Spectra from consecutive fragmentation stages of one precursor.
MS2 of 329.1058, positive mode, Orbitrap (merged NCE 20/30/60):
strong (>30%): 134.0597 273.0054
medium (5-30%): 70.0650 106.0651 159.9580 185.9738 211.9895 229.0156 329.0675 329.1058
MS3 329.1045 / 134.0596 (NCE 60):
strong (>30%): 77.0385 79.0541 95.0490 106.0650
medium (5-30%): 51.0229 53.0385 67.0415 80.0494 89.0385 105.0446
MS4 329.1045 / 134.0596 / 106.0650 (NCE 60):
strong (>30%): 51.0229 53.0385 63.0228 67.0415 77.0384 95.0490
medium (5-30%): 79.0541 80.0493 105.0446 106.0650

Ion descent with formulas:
C18H18ClN2O2+, minus C10H10ClNO gives C8H8NO+, minus CO gives C7H8N+
adduct	[M+H]+
formula	C18H17ClN2O2
smiles	Cc1cc(N)ccc1C(=O)N1CCCC(=O)c2cc(Cl)ccc21
